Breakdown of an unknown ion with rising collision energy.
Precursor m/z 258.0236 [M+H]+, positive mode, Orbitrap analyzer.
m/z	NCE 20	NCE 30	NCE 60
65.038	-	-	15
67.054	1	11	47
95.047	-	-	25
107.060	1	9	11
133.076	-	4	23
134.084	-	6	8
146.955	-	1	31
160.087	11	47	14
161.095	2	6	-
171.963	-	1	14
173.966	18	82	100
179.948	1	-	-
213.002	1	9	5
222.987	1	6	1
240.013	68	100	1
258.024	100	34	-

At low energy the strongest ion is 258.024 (C9H13BrN3O+), but at high energy 173.966 (C4H5BrN3+) outgrows it.
Question: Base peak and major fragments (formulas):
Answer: 240.013 C9H11BrN3+; 173.966 C4H5BrN3+; 160.087 C9H10N3+; 95.047 C4H5N3+; 67.054 C5H7+; 65.038 C5H5+
Question: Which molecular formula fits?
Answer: C9H12BrN3O
Question: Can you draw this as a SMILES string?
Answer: OC1(CNc2ncncc2Br)CCC1
